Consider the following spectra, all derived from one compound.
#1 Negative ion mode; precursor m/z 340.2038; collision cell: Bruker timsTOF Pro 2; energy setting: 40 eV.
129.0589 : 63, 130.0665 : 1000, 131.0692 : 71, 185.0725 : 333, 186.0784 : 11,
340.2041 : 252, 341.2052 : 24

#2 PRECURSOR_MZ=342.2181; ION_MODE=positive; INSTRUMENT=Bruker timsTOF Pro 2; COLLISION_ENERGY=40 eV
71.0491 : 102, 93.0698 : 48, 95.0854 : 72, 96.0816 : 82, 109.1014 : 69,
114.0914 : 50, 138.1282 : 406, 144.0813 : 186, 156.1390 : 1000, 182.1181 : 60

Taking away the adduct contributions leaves 341.2111 from 340.2038 as [M-H]-; 341.2108 from 342.2181 as [M+H]+.
FORMULA: C20H27N3O2
FRAGMENTS: from the [M+H]+ precursor, 156.1390 C9H18NO+, 144.0813 C10H10N+, 138.1282 C9H16N+, 96.0816 C6H10N+, 71.0491 C4H7O+
SMILES: O=C(NCCc1cccc2[nH]ccc12)N1CCC(C2CCCO2)CC1
